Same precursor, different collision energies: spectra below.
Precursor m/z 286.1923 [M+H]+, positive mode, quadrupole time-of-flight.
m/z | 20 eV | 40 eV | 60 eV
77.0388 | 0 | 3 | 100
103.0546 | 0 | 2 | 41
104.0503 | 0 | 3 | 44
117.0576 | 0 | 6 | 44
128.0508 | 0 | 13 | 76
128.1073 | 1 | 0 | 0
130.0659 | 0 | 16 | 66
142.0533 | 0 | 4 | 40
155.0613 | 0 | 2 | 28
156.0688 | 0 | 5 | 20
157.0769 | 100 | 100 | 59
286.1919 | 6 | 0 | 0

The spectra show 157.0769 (C10H9N2+) as the strongest signal at low energy, with 77.0388 (C6H5+) taking its place at high energy.
FRAGMENTS	157.0769 C10H9N2+; 156.0688 C10H8N2+; 155.0613 C10H7N2+; 142.0533 C9H6N2+; 128.0508 C9H6N+; 77.0388 C6H5+
FORMULA	C17H23N3O
SMILES	c1(CN2CCCCC2C(C)O)cnn(-c2ccccc2)c1
